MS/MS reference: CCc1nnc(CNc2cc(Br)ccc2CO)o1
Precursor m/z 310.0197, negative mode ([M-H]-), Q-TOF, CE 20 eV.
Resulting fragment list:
INTENSE, >30%	78.919 / 97.041 / 183.976 / 211.972 / 310.020
MODERATE, 5-30%	237.974
FAINT, <5%	72.045
